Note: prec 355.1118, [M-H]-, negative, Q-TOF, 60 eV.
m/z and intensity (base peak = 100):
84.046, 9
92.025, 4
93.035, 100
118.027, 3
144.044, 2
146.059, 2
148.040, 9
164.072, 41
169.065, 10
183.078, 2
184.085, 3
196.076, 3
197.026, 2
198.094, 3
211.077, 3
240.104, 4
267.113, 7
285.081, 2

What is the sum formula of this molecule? C19H20N2O3S. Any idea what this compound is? (4R)-3-acetyl-N-[(3-phenoxyphenyl)methyl]-1,3-thiazolidine-4-carboxamide. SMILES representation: CC(=O)N1CSCC1C(=O)NCc1cccc(Oc2ccccc2)c1.
